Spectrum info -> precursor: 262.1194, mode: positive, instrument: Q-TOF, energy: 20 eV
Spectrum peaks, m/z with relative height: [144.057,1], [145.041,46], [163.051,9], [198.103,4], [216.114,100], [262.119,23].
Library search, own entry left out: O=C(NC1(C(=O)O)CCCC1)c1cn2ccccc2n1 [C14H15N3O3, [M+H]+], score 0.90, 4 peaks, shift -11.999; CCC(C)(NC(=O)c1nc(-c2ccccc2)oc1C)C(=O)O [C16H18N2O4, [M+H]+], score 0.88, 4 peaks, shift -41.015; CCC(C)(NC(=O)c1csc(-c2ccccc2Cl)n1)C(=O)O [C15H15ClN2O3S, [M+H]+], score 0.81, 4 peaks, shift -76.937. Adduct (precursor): [M+H]+. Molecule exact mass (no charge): 261.1113. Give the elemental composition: C13H15N3O3. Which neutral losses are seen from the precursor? CH2O2 (formic acid (or H2O + CO)) to 216.114. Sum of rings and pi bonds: 8. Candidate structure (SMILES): c1c(C(=O)NC(C(=O)O)C(C)C)nc2ccccn12. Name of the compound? (2R)-2-({imidazo[1,2-a]pyridin-2-yl}formamido)-3-methylbutanoic acid.
